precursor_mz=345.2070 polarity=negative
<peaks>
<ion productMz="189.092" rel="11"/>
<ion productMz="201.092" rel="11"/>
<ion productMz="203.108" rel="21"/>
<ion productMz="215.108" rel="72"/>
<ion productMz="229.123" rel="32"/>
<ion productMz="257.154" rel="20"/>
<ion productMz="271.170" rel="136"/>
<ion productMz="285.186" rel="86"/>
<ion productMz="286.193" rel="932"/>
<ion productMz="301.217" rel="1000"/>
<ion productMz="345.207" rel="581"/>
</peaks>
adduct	[M-H]-
candidate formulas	C21H30O4 (-0.4 ppm), C11H28F2N6O4 (+0.8 ppm), C12H24F2N10 (-3.1 ppm), C12H29F3N6S (+4.7 ppm); 14 CHNOPSFCl formulas within 5 ppm
formula	C21H30O4
fragments	301.217 C20H29O2-; 286.193 C19H26O2-; 285.186 C19H25O2-; 271.170 C18H23O2-; 215.108 C14H15O2-
neutral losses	CO2 (carbon dioxide) to 301.217
class	Lipids and lipid-like molecules > Prenol lipids > Diterpenoids
np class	Terpenoids; Diterpenoids
smiles	COc1c(C(C)C)cc2c(c1O)C1(C(=O)O)CCCC(C)(C)C1CC2
name	12-O-Methylcarnosic acid
instrument	Orbitrap ID-X, MSn scans merged into one pseudo-MS2
collision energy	NCE 20/30/40/60 merged
